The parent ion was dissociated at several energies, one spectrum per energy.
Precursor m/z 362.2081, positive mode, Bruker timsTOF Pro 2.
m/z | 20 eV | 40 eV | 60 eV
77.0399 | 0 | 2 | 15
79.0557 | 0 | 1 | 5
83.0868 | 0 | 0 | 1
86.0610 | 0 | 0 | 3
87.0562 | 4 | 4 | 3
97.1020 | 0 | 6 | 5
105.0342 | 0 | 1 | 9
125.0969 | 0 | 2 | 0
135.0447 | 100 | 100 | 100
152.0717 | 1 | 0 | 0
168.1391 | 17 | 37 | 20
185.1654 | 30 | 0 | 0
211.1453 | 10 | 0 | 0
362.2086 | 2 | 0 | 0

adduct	[M+H]+
fragments	185.1654 C10H21N2O+, 168.1391 C10H18NO+, 135.0447 C8H7O2+, 77.0399 C6H5+
formula	C19H27N3O4
smiles	O=C(CC1CCCCC1)NCCNC(=O)NCc1ccc2c(c1)OCO2
